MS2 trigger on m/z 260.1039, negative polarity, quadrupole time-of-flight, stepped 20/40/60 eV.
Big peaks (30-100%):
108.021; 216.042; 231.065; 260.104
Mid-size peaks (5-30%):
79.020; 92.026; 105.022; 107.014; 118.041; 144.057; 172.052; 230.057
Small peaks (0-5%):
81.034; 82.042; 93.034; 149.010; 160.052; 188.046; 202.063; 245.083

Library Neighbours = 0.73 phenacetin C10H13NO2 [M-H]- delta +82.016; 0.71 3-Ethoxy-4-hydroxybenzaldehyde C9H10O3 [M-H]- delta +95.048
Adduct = [M-H]-
Neutral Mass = 261.1113
Formula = C13H15N3O3
Smiles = [nH]1ccc(NC(=O)c2ccc(OCC)c(OC)c2)n1
